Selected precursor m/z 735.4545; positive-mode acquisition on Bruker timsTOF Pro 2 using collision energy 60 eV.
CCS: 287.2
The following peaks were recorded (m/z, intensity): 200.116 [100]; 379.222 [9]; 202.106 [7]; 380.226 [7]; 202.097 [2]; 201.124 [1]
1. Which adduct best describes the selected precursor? [2M+Na]+
2. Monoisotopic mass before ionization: 356.2325
3. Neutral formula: C19H28N6O
4. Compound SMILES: Cc1ccnc(N2CCN(C(=O)Nc3ccn(CC(C)(C)C)n3)CC2)c1
